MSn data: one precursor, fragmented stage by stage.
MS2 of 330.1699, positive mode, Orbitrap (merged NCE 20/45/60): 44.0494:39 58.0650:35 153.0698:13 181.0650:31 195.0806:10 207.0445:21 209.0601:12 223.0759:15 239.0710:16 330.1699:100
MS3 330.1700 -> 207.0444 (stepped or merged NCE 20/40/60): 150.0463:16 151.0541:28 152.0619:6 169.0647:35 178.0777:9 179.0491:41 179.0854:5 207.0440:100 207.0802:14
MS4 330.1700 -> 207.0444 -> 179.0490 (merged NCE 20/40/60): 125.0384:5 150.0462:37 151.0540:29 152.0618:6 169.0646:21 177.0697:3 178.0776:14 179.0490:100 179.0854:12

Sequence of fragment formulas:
C19H24NO4+ -(C5H17NO2)-> C14H7O2+ -(CO)-> C13H7O+
The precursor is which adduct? [M+H]+. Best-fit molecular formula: C19H23NO4. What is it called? Sinomenine. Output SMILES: COC1=CC2C3Cc4ccc(OC)c(O)c4C2(CCN3C)CC1=O. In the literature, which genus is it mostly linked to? Sinomenium.
